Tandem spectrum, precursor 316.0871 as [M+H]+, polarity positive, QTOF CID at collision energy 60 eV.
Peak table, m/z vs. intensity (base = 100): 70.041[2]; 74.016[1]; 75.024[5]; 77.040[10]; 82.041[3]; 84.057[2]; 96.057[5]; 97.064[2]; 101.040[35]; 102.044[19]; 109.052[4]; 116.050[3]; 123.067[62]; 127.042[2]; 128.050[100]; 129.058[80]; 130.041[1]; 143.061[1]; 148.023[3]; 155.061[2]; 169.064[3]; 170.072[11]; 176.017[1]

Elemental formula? C14H13N5O2S. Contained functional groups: aniline nitrogen, sulfonamide, benzene ring, pyridine. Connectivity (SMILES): O=S(=O)(c1cccc2cccnc12)N1CCCn2ncnc21.
